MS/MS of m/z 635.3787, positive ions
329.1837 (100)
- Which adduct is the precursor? [2M+Na]+
- Calculate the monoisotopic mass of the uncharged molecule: 306.1943
- What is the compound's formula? C17H26N2O3
- Write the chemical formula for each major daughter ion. 329.1837 C17H26N2NaO3+
- Which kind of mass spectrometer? Bruker timsTOF Pro 2
- CE: 60 eV
- Collision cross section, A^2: 249.9
